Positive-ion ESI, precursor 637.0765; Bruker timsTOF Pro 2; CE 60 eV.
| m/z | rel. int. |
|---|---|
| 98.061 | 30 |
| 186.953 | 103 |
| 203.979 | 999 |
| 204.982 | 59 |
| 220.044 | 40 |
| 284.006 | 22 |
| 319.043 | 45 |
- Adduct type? [2M+H]+
- From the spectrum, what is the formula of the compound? C11H14N2O5S2
- What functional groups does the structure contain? carboxylic acid; amide; sulfonamide; pyrrolidine; thiophene
- Assigned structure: Cc1sc(C(=O)N2CCC(C(=O)O)C2)cc1S(N)(=O)=O
